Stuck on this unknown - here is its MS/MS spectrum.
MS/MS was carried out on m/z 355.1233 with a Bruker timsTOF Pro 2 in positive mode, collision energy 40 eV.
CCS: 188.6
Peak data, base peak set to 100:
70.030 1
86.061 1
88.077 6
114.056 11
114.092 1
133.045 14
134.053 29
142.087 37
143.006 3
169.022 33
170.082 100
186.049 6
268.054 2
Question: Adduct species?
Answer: [M+H]+
Question: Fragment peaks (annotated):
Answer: 170.082 C8H12NO3+, 169.022 C9H7ClF+, 142.087 C7H12NO2+
Question: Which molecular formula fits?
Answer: C17H20ClFN2O3
Question: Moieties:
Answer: amide; benzene ring; morpholine; aryl fluoride; aryl chloride
Question: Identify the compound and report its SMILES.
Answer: O=C(CCC(=O)N1CCOCC1)NC1CC1c1c(F)cccc1Cl
